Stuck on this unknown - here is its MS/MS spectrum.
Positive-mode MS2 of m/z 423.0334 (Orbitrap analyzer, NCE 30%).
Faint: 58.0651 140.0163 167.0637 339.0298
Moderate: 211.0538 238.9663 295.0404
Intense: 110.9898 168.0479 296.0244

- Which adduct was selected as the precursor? [M+H]+
- Give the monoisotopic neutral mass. 422.0259
- PRECURSOR_FORMULA: C19H17Cl2N2O3S+
- Main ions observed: 296.0244 C14H12Cl2NO2+, 295.0404 C14H13Cl2N2O+, 238.9663 C11H5Cl2O2+, 211.0538 C9H11N2O2S+, 168.0479 C8H10NOS+, 167.0637 C8H11N2S+, 110.9898 C5H3OS+
- m/z 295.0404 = C14H13Cl2N2O+
- Single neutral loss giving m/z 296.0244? C5H5NOS
- Composition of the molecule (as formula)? C19H16Cl2N2O3S
- How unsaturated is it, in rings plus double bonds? 12
- List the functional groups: amide, benzene ring, furan, thiophene, aryl chloride
- Can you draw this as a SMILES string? O=C(NCCCNC(=O)c1cccs1)c1ccc(-c2ccc(Cl)c(Cl)c2)o1
